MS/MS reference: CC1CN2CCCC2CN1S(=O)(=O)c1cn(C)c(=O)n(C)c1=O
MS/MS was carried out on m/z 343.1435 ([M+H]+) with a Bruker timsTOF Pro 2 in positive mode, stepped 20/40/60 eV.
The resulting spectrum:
HIGH [above 30% of base peak]: m/z 343.1445 [C14H23N4O4S+] 84.0811 [C5H10N+]
MID [5-30%]: m/z 139.1239 [C8H15N2+] 82.0654 [C5H8N+]
LOW [below 5%]: m/z 96.0815 [C6H10N+] 81.0574 [C5H7N+] 124.1130 [C8H14N+] 110.0975 [C7H12N+] 83.0727 [C5H9N+]
